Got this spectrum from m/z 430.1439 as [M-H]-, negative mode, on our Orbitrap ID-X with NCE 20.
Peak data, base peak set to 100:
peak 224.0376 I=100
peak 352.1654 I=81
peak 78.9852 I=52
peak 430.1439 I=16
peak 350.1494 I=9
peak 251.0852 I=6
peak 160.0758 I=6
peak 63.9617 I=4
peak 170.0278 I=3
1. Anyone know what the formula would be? C21H25N3O5S
2. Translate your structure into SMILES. CC(C(=O)Nc1ccccc1C(=O)N1CCOCC1)N(c1ccccc1)S(C)(=O)=O
